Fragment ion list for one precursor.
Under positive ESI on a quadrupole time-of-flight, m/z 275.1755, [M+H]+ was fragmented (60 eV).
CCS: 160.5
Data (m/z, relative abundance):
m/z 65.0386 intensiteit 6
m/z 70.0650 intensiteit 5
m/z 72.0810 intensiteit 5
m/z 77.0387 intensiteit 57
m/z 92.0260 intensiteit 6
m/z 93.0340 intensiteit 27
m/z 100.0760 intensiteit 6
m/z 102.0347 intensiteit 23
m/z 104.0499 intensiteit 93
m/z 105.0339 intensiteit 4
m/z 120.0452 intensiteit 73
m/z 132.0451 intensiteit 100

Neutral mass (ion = [M+H]+): 275.1755 - 1.0073 = 274.1682 Da.
The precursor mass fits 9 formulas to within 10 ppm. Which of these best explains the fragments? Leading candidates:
C16H22N2O2 +0.3 ppm, 100%
C9H22N8S -2.2 ppm, 19%
C11H23ClN6 +3.5 ppm, 57%
C9H19FN8O +6.0 ppm, 27%
C14H21F3N2 +9.3 ppm, 18%
Final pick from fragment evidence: C16H22N2O2, at +0.3 ppm, RDBE 7.
Taking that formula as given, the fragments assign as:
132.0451 C8H6NO+, loss of C8H17NO
120.0452 C7H6NO+, loss of C9H17NO
104.0499 C7H6N+, loss of C9H17NO2
102.0347 C7H4N+, loss of C9H19NO2
100.0760 C5H10NO+, loss of C11H13NO
77.0387 C6H5+, loss of C10H18N2O2; phenyl
65.0386 C5H5+, loss of C11H18N2O2
These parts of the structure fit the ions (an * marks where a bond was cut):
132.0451 *Cc1nc2ccccc2o1
120.0452 *c1nc2ccccc2o1
Everything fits CC1(C)CC(NCc2nc3ccccc3o2)C(C)(C)O1, a C16H22N2O2 molecule.
